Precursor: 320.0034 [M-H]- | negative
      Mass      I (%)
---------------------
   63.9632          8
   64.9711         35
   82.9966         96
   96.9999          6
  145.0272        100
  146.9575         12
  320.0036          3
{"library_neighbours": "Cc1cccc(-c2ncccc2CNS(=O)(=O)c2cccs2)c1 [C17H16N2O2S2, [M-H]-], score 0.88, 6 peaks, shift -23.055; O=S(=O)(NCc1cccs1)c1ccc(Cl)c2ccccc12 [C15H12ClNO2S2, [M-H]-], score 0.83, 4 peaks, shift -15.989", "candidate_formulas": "C12H10F3NO2S2 (+0.5 ppm), C13H6F2N3O3P (-2.5 ppm), C9H11N3O6S2 (+5.4 ppm), C9H12Cl2F3N3S (+8.0 ppm), C9H6ClF2N5O4 (+9.5 ppm); 74 CHNOPSFCl formulas within 10 ppm", "formula": "C12H10F3NO2S2", "fragments": "145.0272 C7H4F3-, 82.9966 C4H3S-, 64.9711 HO2S-", "smiles": "O=S(=O)(NCc1ccc(C(F)(F)F)cc1)c1cccs1", "instrument": "Bruker timsTOF Pro 2", "collision_energy": "40 eV", "ccs": "165.7"}
